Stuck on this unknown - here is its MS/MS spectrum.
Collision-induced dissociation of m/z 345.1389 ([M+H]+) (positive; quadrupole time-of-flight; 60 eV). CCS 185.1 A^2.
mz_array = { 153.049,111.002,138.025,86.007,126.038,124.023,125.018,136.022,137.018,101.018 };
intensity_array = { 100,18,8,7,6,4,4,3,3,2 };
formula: C17H20N4O2S
smiles: CN1CCOc2ccc(NC(=O)C3CCCN3c3nccs3)cc21
